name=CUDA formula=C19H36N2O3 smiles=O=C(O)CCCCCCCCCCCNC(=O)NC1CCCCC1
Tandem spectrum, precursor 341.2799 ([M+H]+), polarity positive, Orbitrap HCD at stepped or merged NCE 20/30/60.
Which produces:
55.054 24
57.070 4
69.070 11
81.070 4
83.085 19
95.085 4
97.101 5
100.112 30
198.186 55
216.196 100
323.270 9
341.280 9
